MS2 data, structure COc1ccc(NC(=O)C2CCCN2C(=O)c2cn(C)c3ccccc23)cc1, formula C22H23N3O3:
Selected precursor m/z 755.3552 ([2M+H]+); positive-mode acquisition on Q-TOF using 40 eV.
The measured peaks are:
255.113(100) = C15H15N2O2+
227.119(16) = C14H15N2O+
158.060(44) = C10H8NO+
CCS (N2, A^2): 266.7
